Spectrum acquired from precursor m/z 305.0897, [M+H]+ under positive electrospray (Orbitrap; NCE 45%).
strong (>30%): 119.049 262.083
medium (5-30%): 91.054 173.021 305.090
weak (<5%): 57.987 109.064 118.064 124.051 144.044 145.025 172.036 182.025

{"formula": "C16H11F3N2O", "name": "2-(4-methylphenyl)-5-[4-(trifluoromethyl)phenyl]-1,3,4-oxadiazole", "smiles": "Cc1ccc(-c2nnc(-c3ccc(C(F)(F)F)cc3)o2)cc1"}
